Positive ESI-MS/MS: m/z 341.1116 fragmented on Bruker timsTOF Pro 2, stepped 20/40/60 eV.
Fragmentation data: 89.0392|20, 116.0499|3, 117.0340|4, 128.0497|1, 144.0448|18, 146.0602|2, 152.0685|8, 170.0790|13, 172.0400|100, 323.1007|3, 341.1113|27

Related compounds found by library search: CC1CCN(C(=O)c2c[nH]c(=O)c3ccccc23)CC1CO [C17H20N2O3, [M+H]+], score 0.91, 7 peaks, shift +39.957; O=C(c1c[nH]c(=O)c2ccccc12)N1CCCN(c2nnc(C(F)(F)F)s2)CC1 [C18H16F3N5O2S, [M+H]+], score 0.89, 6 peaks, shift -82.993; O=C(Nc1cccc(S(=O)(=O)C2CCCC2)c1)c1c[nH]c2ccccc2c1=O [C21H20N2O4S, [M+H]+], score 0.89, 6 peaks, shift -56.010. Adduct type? [M+H]+. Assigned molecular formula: C16H15F3N2O3. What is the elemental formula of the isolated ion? C16H16F3N2O3+. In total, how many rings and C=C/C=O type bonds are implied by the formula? 9. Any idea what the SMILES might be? O=C(c1c[nH]c(=O)c2ccccc12)N1CCC(C(F)(F)F)C1CO.
